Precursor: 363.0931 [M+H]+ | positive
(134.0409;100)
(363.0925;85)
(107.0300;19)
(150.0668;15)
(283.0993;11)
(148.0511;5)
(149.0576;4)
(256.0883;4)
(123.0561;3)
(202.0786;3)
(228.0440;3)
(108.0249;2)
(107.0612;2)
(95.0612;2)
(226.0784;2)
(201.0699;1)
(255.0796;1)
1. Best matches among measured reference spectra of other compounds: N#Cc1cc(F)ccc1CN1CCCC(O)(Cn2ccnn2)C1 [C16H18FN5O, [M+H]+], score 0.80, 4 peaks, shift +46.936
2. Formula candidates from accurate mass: C16H15FN4O3S (+2.6 ppm), C13H14ClF3N6O (-3.2 ppm), C11H20ClFN2O8 (-9.4 ppm); 132 CHNOPSFCl formulas within 10 ppm
3. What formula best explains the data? C16H15FN4O3S
4. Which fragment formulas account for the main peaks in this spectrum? 283.0993 C15H12FN4O+, 256.0883 C14H11FN3O+, 150.0668 C7H8N3O+, 134.0409 C8H5FN+, 107.0300 C7H4F+
5. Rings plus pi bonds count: 11
6. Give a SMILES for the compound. CS(=O)(=O)N1CCc2c(ncn(Cc3cc(F)ccc3C#N)c2=O)C1
7. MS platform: Bruker timsTOF Pro 2
8. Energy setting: stepped 20/40/60 eV
9. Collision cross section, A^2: 181.1
